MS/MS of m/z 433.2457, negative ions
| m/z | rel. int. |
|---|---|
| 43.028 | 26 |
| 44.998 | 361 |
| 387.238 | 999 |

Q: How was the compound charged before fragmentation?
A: [M+HCOO]-
Q: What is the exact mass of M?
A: 388.2474
Q: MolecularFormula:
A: C21H32N4O3
Q: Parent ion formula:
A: C22H33N4O5-
Q: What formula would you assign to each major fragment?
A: 387.238 C21H31N4O3-
Q: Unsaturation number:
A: 8
Q: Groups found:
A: amide; tertiary amine; aniline nitrogen; benzene ring; piperidine; morpholine
Q: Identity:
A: 4-ACETAMIDO-N-[3-(MORPHOLIN-4-YL)PROPYL]-2-(PIPERIDIN-1-YL)BENZAMIDE
Q: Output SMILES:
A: CC(=O)Nc1ccc(C(=O)NCCCN2CCOCC2)c(N2CCCCC2)c1
Q: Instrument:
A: Orbitrap ID-X
Q: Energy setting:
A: NCE 20
